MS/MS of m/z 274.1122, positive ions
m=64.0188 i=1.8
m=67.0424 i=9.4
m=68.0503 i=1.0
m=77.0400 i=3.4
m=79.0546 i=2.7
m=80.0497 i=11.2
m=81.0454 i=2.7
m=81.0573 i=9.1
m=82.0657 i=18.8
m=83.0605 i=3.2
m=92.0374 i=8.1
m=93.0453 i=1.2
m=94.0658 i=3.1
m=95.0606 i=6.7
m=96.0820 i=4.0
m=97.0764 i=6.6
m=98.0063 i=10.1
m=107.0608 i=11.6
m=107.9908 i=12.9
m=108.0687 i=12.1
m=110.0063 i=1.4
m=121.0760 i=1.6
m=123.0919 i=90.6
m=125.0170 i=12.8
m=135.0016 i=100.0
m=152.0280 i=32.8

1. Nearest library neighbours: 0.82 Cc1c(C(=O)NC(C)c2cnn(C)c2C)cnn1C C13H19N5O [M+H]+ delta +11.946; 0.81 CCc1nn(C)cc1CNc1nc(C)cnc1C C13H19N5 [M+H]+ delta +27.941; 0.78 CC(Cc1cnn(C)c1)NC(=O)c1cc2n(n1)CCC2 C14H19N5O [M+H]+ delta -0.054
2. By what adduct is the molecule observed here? [M+H]+
3. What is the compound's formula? C13H15N5S
4. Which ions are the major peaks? 152.0280 C6H6N3S+, 135.0016 C6H3N2S+, 123.0919 C7H11N2+
5. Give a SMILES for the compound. Cc1c(C(C)Nc2ncnc3sccc23)cnn1C
6. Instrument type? Bruker timsTOF Pro 2
7. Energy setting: 60 eV
8. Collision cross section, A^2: 167.7
